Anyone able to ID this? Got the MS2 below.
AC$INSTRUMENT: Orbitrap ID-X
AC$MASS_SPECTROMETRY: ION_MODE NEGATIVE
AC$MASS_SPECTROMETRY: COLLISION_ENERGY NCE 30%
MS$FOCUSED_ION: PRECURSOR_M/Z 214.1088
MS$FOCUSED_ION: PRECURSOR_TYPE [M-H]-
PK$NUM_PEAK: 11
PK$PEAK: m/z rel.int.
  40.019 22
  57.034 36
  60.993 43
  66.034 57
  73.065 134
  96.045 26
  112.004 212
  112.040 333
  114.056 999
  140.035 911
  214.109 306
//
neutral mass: 215.1158
neutral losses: C5H8O2 (C5H8O2 (Boc group as isobutene + CO2)) to 114.056
formula: C10H17NO4
rdbe: 3
name: N-Boc-D-proline
smiles: CC(C)(C)OC(=O)N1CCCC1C(=O)O
